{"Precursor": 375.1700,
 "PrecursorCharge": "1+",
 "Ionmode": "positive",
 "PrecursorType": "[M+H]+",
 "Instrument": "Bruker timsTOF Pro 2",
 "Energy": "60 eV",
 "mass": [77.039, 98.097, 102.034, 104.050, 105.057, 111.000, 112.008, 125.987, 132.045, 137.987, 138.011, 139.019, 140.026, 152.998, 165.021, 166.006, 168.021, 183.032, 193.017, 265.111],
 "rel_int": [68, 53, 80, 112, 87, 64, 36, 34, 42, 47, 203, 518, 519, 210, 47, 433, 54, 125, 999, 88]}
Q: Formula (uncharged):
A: C18H23ClN6O
Q: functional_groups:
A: amide, aniline nitrogen, benzene ring, piperidine, aryl chloride
Q: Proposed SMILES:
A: CC1CCCCN1C(=O)c1ccc(NCc2nnnn2C2CC2)cc1Cl
